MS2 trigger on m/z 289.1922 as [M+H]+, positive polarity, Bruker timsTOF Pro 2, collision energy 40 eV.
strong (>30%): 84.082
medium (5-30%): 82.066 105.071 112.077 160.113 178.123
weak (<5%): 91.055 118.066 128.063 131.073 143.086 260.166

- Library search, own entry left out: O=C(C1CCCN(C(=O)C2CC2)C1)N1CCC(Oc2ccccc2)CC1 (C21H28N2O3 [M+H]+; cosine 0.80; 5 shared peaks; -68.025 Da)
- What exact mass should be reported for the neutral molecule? 288.1838
- Candidate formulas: C15H29O3P (-1.8 ppm), C17H24N2O2 (+4.0 ppm), C12H25ClN6 (+6.9 ppm), C22H24 (-10.0 ppm); 13 CHNOPSFCl formulas within 10 ppm
- Composition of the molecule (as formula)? C17H24N2O2
- Which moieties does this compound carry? amide, secondary amine, benzene ring, morpholine, pyrrolidine
- Which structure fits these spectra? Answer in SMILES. CC1CN(C(=O)C2(C)CCNC2)CC(c2ccccc2)O1
